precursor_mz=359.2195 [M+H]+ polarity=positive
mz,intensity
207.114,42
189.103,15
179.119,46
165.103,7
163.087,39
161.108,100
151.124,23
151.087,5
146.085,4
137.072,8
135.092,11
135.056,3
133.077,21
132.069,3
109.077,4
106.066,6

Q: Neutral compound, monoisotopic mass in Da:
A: 358.2117
Q: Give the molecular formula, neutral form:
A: C18H26N6O2
Q: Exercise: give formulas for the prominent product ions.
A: 207.114 C11H15N2O2+, 179.119 C10H15N2O+, 161.108 C10H13N2+
Q: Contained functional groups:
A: amide; piperidine; pyrazole
Q: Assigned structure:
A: CCn1cc(C(=O)N2CCCC(n3cncn3)C2)c(C2CCOCC2)n1
Q: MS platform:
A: Bruker timsTOF Pro 2
Q: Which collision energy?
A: 40 eV
Q: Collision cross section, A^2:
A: 179.7
